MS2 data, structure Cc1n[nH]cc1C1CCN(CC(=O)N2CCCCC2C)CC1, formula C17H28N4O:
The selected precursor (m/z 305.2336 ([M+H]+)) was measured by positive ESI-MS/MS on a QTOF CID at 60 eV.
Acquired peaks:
70.0656	15.5
80.0499	22.1
83.0610	6.3
94.0649	7.1
95.0606	15.3
107.0608	100.0
120.0681	3.4
135.0921	40.2
CCS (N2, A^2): 183.8
